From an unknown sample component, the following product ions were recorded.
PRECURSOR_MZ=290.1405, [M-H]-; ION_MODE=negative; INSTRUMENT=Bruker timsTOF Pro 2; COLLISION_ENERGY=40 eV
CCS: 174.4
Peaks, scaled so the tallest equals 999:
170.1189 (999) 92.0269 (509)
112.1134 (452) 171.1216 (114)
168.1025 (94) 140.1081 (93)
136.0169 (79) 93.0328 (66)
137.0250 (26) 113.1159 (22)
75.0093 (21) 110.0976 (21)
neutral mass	291.1471
precursor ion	C16H20NO4-
fragments	170.1189 C9H16NO2-; 112.1134 C7H14N-; 92.0269 C6H4O-
formula	C16H21NO4
rdbe	7
groups	ester; amide; phenol; benzene ring
name	[(2-methylcyclohexyl)carbamoyl]methyl 4-hydroxybenzoate
smiles	CC1CCCCC1NC(=O)COC(=O)c1ccc(O)cc1
